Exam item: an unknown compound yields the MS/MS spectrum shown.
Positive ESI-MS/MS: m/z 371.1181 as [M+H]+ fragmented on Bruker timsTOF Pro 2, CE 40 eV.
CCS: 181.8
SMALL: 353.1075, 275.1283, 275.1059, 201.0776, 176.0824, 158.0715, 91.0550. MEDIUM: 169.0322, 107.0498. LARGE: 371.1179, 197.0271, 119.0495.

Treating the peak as [M+H]+ leaves a neutral of 371.1181 - 1.0073 = 370.1108 Da.
Taking C18H18N4O3S from the 123 candidates at 10 ppm (+2.3 ppm error, RDBE 12).
Subformula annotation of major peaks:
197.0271 C9H9O3S+, loss of C9H10N4
169.0322 C8H9O2S+, loss of C10H10N4O
119.0495 C8H7O+, loss of C10H12N4O2S
91.0550 C7H7+, loss of C11H12N4O3S
Fragment-to-structure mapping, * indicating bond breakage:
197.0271 *C(=O)c1cc(S(C)(=O)=O)ccc1C
169.0322 *c1cc(S(C)(=O)=O)ccc1C
119.0495 *C(=O)c1cc(*)ccc1C
91.0550 *c1ccc(C)c(*)c1
Final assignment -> 5-methanesulfonyl-2-methyl-N-[3-(5-methyl-1H-1,2,4-triazol-3-yl)phenyl]benzamide, C18H18N4O3S, Cc1nc(-c2cccc(NC(=O)c3cc(S(C)(=O)=O)ccc3C)c2)n[nH]1
